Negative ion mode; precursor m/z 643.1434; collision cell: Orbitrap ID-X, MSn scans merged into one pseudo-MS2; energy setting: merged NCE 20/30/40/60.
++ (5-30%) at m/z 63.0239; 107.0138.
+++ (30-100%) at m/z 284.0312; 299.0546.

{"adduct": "[M+Cl]-", "neutral_mass": "608.1741", "candidate_formulas": "C28H32O15 (-0.2 ppm), C23H36Cl2F6O7 (-0.4 ppm), C26H31ClF5N4O3P (-0.4 ppm), C36H30FO6P (-4.0 ppm), C37H30ClFO5 (-4.2 ppm); 467 CHNOPSFCl formulas within 5 ppm", "formula": "C28H32O15", "precursor_ion": "C28H32ClO15-", "fragments": "107.0138 C6H3O2-; 63.0239 C5H3-", "class": "Phenylpropanoids and polyketides > Flavonoids > Flavonoid glycosides", "smiles": "C(O)C1OC(Oc2cc(O)c3c(=O)cc(-c4ccc(O)c(OC)c4)oc3c2)C(OC2OC(C)C(O)C(O)C2O)C(O)C1O", "name": "7-O-[alpha-L-rhamnosyl-(1->2)-beta-D-glucosyl]chrysoeriol", "main_genus": "Morinda"}
